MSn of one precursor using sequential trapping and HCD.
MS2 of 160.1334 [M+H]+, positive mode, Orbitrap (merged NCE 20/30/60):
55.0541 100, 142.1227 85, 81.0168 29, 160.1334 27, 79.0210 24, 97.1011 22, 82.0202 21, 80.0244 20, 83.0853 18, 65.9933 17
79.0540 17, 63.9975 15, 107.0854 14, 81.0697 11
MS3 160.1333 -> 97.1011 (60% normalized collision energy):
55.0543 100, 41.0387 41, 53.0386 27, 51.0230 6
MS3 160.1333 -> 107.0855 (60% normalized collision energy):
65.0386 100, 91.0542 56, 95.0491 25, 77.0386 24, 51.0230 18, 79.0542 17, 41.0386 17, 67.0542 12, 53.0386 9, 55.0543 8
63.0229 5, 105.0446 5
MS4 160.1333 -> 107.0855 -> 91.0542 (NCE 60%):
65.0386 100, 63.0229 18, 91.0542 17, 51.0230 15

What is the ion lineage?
C8H18NO2+ -(CH5NO2)-> C7H13+
C8H18NO2+ -(H7NO2)-> C8H11+ -(CH4)-> C7H7+
{"formula": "C8H17NO2", "smiles": "NCCCCCCCC(=O)O", "name": "8-Aminooctanoic acid"}
